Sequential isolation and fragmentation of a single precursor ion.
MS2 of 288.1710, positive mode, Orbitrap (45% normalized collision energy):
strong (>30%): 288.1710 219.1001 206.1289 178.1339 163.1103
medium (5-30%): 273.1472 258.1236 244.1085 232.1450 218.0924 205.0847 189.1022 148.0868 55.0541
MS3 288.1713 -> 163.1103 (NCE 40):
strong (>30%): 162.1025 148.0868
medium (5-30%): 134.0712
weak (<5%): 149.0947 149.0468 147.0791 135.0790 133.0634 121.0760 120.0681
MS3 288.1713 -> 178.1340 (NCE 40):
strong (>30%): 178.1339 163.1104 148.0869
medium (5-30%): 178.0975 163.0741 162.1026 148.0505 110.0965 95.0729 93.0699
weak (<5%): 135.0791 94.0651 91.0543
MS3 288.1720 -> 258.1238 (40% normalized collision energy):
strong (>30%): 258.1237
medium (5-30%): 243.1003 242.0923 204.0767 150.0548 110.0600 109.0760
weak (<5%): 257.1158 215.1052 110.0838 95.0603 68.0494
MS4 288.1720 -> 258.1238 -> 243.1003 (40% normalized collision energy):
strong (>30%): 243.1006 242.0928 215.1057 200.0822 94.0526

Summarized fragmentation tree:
C16H22N3O2+ -(C2H6)-> C14H16N3O2+ -(CH3)-> C13H13N3O2+
ADDUCT: [M+H]+
FORMULA: C16H21N3O2
SMILES: C1CCCCCc2nnc(-c3ccc(OC)cc3OC)n21
